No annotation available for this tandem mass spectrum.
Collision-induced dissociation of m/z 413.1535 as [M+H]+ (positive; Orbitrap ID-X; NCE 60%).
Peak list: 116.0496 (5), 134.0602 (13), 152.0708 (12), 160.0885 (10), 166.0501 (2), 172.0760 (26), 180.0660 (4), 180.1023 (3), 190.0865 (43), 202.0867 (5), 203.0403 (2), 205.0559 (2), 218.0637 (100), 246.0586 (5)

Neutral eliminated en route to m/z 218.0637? C10H13NO3
Determine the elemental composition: C22H24N2O4S
double_bond_equivalents: 12
Which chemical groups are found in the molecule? ester, ketone, methoxy, thioether, benzene ring, pyridine
Structural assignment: c1(C)cc(SCC(=O)c2[nH]c(C)c(C(=O)OCC)c2C)nc2cc(OC)ccc12
Compound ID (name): ethyl 5-{[(7-methoxy-4-methyl-2-quinolinyl)sulfanyl]acetyl}-2,4-dimethyl-1H-pyrrole-3-carboxylate
